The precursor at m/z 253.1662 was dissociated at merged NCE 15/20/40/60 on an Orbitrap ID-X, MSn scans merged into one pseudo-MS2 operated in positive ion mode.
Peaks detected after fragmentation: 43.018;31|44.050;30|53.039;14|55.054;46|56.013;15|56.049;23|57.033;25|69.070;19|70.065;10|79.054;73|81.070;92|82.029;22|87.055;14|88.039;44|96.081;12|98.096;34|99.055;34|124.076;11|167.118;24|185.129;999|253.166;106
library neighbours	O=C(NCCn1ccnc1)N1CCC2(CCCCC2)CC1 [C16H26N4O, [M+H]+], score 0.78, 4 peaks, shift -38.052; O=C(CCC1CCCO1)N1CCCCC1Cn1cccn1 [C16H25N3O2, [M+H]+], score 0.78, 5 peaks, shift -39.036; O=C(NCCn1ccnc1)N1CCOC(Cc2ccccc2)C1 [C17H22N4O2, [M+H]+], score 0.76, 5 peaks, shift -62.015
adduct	[M+H]+
neutral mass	252.1586
formula	C12H20N4O2
fragments	185.129 C9H17N2O2+; 98.096 C6H12N+; 81.070 C6H9+; 79.054 C6H7+; 55.054 C4H7+
groups	alcohol, urea, piperidine, imidazole
smiles	c1nccn1CCNC(=O)N1CCCC(CO)C1
